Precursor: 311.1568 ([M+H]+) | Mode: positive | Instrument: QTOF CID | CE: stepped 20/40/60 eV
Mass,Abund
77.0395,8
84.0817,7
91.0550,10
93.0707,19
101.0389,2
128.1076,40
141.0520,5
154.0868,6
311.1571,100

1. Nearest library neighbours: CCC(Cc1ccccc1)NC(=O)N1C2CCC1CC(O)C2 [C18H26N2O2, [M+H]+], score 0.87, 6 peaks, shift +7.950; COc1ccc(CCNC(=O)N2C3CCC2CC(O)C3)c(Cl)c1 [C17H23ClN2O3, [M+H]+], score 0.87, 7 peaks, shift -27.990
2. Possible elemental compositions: C16H20F2N2O2 (+0.8 ppm), C17H24FO2P (-0.9 ppm), C11H18N8O3 (-2.1 ppm), C19H22N2S (-2.7 ppm), C14H25F2O3P (-4.6 ppm); 28 CHNOPSFCl formulas within 10 ppm
3. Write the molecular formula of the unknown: C16H20F2N2O2
4. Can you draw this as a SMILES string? O=C(NCCc1ccc(F)c(F)c1)N1C2CCC1CC(O)C2
